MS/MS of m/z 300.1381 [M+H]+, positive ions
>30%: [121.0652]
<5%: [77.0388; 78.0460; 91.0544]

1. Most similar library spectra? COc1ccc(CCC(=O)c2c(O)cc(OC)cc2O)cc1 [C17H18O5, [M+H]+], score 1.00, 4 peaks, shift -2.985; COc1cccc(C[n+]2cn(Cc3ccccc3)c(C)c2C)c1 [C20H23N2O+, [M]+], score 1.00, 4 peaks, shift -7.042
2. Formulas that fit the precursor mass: C13H21N3O3S (+1.5 ppm), C18H18FNO2 (-4.5 ppm), C9H21N3O8 (-6.8 ppm), C15H19F2NO3 (-8.3 ppm); 31 CHNOPSFCl formulas within 10 ppm
3. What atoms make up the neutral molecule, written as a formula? C13H21N3O3S
4. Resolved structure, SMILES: COc1ccc(CN2CCCN(S(N)(=O)=O)CC2)cc1
5. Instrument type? Bruker timsTOF Pro 2
6. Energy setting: 40 eV
7. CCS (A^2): 165.0
